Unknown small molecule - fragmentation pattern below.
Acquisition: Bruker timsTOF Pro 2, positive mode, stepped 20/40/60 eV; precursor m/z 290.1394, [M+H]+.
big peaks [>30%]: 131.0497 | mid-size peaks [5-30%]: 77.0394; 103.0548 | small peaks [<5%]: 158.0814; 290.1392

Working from [M+H]+: M = 290.1394 - 1.0073 = 289.1321 Da.
Taking C16H19NO4 from the 22 candidates at 10 ppm (+2.5 ppm error, RDBE 8).
Major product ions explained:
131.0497 C9H7O+, loss of C7H13NO3
103.0548 C8H7+, loss of C8H13NO4
77.0394 C6H5+, loss of C10H15NO4; phenyl
Hence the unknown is COC(=O)C1C(O)CCCN1Cc1coc2ccccc12, corresponding to C16H19NO4.
